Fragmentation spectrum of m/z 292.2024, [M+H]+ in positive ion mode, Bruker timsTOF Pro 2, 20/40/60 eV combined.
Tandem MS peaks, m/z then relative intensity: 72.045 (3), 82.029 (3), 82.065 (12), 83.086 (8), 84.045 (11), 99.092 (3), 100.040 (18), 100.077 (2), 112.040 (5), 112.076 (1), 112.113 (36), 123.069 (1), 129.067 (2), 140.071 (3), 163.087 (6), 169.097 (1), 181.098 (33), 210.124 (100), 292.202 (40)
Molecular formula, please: C16H25N3O2
Please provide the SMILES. CCC(CC#N)NC(=O)C1CC(=O)N(C2CCCCC2)C1
